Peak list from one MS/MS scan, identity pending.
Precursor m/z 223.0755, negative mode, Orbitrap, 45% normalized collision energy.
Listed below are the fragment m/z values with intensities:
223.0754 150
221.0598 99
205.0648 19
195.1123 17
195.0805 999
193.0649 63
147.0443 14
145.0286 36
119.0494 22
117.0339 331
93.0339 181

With [M-H]- as the ion type, we get M = 223.0755 + 1.0073 = 224.0828.
Formula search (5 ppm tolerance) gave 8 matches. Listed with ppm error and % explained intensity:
C5H10F2N6O2 -2.5 ppm, 93%
C15H12O2 -4.3 ppm, 99%
C6H14FN4O2P -4.7 ppm, 99%
Rather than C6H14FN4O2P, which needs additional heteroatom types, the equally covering C15H12O2 is selected (-4.3 ppm, RDBE 10).
Here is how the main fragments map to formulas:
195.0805 C14H11O-, loss of carbon monoxide (CO)
145.0286 C9H5O2-, loss of benzene (C6H6)
117.0339 C8H5O-, loss of C7H6O
93.0339 C6H5O-, loss of C9H6O
Substructures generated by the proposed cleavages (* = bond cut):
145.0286 *C(=O)C=Cc1ccccc1O
117.0339 *C=Cc1ccccc1O
93.0339 *c1ccccc1O
Structure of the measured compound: 2-Hydroxychalcone, C15H12O2, O=C(C=Cc1ccccc1O)c1ccccc1.
